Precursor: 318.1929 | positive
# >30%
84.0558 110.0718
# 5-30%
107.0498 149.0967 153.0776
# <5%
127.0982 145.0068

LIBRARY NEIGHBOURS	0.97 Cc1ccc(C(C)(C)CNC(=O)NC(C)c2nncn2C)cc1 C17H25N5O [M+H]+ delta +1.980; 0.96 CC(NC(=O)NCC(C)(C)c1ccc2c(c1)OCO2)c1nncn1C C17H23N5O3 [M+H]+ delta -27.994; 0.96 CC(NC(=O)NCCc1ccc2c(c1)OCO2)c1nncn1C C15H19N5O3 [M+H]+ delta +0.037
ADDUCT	[M+H]+
FORMULA	C16H23N5O2
GROUPS	urea; benzene ring
SMILES	CCCOc1cccc(CNC(=O)NC(C)c2nncn2C)c1
INSTRUMENT	Bruker timsTOF Pro 2
COLLISION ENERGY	40 eV
CCS	175.2
